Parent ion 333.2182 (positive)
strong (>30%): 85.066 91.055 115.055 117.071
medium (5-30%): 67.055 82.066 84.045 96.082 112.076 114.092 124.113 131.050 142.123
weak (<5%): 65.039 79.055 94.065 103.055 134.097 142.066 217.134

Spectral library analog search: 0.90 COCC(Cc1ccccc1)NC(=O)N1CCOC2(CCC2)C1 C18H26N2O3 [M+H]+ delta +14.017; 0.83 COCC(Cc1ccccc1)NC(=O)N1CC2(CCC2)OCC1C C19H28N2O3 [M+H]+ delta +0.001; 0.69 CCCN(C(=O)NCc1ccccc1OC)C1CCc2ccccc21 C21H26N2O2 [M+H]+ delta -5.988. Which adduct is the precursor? [M+H]+. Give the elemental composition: C19H28N2O3. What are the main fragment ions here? 117.071 C9H9+, 115.055 C9H7+, 114.092 C6H12NO+, 96.082 C6H10N+, 91.055 C7H7+, 85.066 C5H9O+, 82.066 C5H8N+, 67.055 C5H7+. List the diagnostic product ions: 91.055 = benzyl/tropylium. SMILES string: CC1CN(C(=O)NC(COC)Cc2ccccc2)CC2(CCC2)O1. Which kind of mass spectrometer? Bruker timsTOF Pro 2. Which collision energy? 60 eV.
